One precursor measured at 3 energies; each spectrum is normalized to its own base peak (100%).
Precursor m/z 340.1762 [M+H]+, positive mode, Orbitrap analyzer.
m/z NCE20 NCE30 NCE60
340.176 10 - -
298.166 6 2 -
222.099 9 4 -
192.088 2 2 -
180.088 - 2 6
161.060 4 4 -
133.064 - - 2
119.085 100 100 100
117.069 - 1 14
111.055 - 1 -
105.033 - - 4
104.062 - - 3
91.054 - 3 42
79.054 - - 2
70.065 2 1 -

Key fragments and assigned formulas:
119.085 C9H11+, 117.069 C9H9+, 91.054 C7H7+
Which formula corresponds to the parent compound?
C18H21N5O2
Name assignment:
N-{5,6-DIMETHYL-7-OXO-4H,7H-[1,2,4]TRIAZOLO[1,5-A]PYRIMIDIN-2-YL}-N-[(4-ETHYLPHENYL)METHYL]ACETAMIDE
Canonical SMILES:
CCc1ccc(CN(C(C)=O)c2nc3nc(C)c(C)c(=O)n3[nH]2)cc1
